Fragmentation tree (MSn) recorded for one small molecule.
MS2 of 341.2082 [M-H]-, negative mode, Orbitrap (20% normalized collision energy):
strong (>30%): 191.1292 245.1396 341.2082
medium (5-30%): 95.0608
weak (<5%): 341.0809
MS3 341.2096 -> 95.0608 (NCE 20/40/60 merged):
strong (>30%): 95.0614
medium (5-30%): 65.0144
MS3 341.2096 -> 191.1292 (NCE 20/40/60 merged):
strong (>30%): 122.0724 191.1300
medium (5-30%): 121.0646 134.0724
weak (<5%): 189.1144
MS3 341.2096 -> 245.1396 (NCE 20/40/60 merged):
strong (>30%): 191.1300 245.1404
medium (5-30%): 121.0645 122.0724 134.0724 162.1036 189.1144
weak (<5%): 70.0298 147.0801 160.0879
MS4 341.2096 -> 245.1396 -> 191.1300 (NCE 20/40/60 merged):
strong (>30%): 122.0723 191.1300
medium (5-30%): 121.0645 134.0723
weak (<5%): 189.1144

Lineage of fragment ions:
C18H25N6O- -(C13H18N4O)-> C5H7N2-
C18H25N6O- -(C8H10N2O)-> C10H15N4-
C18H25N6O- -(C5H8N2)-> C13H17N4O- -(C3H2O)-> C10H15N4-
Formula: C18H26N6O
Name: 1-[3-(5-CYCLOPROPYL-4H-1,2,4-TRIAZOL-3-YL)PIPERIDIN-1-YL]-3-(3,5-DIMETHYL-1H-PYRAZOL-1-YL)PROPAN-1-ONE
Smiles: Cc1cc(C)n(CCC(=O)N2CCCC(c3n[nH]c(C4CC4)n3)C2)n1
